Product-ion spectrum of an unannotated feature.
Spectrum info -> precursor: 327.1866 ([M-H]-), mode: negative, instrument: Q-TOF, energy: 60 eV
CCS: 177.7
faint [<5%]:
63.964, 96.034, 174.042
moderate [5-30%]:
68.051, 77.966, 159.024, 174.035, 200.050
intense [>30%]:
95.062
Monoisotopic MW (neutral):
328.1933
Fragment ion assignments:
174.035 C5H8N3O2S-; 159.024 C5H7N2O2S-; 95.062 C5H7N2-; 77.966 NO2S-; 68.051 C4H6N-
Interpret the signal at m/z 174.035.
C5H8N3O2S-
Proposed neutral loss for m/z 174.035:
C10H19N
What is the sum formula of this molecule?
C15H28N4O2S
What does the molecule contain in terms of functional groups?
tertiary amine; sulfonamide; piperidine; pyrazole
Which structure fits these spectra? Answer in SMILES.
Cc1cnn(C)c1S(=O)(=O)NC(C)CN1CC(C)CC(C)C1
Q: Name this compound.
N-[1-(3,5-dimethylpiperidin-1-yl)propan-2-yl]-1,4-dimethyl-1H-pyrazole-5-sulfonamide
